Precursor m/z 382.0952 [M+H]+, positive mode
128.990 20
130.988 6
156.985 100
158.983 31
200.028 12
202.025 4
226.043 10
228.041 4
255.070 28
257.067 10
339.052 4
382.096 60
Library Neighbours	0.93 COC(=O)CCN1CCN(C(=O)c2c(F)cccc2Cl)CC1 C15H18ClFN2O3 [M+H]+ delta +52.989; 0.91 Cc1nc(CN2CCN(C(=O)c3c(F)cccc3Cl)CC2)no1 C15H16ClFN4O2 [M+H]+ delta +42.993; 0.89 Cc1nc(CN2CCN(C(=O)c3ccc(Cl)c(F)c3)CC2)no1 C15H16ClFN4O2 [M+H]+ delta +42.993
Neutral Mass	381.0867
Formula	C15H16ClF4N3O2
Precursor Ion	C15H17ClF4N3O2+
Fragments	339.052 C13H12ClF4N2O2+, 226.043 C11H10ClFNO+, 200.028 C9H8ClFNO+, 156.985 C7H3ClFO+, 128.990 C6H3ClF+
Smiles	O=C(CN1CCN(C(=O)c2cc(Cl)ccc2F)CC1)NCC(F)(F)F
Instrument	Bruker timsTOF Pro 2
Collision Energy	stepped 20/40/60 eV
Ccs	190.5
